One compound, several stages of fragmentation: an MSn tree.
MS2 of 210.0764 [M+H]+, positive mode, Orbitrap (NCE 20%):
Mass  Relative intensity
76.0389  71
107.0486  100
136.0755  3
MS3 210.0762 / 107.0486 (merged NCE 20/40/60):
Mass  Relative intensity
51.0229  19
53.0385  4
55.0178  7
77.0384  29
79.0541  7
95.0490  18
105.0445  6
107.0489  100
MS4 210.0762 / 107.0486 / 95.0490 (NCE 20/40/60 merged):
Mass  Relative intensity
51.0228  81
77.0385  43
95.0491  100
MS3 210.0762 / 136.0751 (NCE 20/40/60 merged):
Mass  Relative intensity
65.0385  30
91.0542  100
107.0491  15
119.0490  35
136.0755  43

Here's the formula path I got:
C10H12NO4+, minus C3H5NO3 gives C7H7O+, minus C gives C6H7O+
C10H12NO4+, minus C2H2O3 gives C8H10NO+
formula	C10H11NO4
smiles	O=C(O)CNC(=O)Cc1ccc(O)cc1
name	4-Hydroxyphenylacetylglycine
